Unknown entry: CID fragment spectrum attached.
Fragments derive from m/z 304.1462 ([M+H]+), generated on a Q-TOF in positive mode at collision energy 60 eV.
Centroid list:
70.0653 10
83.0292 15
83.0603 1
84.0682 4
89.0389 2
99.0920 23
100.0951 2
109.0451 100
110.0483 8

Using [M+H]+, the arithmetic 304.1462 - 1.0073 gives 303.1389 Da for M.
Q: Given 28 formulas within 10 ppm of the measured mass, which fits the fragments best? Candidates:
C9H18FN9S -0.2 ppm, 99%
C13H19F2N3O3 -1.7 ppm, 99%
C16H18FN3O2 +2.0 ppm, 99%
Candidates C16H18FN3O2 and C9H18FN9S explain the spectrum equally; C16H18FN3O2 is correct (+2.0 ppm, RDBE 9).
Going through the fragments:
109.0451 C7H6F+, loss of C9H13N3O2; fluorobenzyl
99.0920 C5H11N2+, loss of C11H8FNO2
84.0682 C4H8N2+, loss of C12H11FNO2
70.0653 C4H8N+, loss of C12H11FN2O2
Correct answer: c1cccc(CC(=O)N2CCN(Cc3ccon3)CC2)c1F with formula C16H18FN3O2
